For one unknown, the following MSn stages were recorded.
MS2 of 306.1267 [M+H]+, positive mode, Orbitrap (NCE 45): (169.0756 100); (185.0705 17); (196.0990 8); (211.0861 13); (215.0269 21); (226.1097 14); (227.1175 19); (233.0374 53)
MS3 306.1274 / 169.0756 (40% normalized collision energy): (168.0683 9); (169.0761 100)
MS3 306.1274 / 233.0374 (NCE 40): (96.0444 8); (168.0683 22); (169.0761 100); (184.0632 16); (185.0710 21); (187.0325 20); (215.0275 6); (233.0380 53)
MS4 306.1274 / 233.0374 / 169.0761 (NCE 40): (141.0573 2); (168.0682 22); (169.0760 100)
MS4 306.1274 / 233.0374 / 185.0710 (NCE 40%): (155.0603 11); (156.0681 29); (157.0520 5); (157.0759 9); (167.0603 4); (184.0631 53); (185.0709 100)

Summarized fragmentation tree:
C15H20N3O2S+, minus C4H11NO2S gives C11H9N2+
C15H20N3O2S+, minus C4H11N gives C11H9N2O2S+, minus O2S gives C11H9N2+
C15H20N3O2S+, minus C4H11N gives C11H9N2O2S+, minus OS gives C11H9N2O+
formula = C15H19N3O2S
smiles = CNS(=O)(=O)c1cccnc1Nc1cccc(C(C)C)c1
